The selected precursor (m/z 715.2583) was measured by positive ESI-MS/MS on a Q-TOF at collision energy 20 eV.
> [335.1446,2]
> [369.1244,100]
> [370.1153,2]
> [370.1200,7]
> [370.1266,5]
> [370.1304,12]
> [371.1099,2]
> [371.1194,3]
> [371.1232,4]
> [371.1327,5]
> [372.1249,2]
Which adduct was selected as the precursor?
[2M+Na]+
MolecularFormula:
C18H22N2O3S
The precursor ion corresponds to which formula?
C36H44N4NaO6S2+
